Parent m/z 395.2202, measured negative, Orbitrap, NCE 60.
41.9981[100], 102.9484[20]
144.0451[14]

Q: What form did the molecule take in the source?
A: [M-H]-
Q: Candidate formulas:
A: C21H28N6O2 (+0.3 ppm), C23H31F3O2 (-0.3 ppm), C16H31F3N6S (-2.1 ppm), C20H32F4O3 (-3.2 ppm), C19H33N4O3P (-3.9 ppm); 29 CHNOPSFCl formulas within 5 ppm
Q: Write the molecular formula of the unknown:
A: C21H28N6O2
Q: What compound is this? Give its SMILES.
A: NC(=O)c1cc(C2CCCN(C(=O)c3ccc(N4CCCCCC4)nc3)C2)[nH]n1
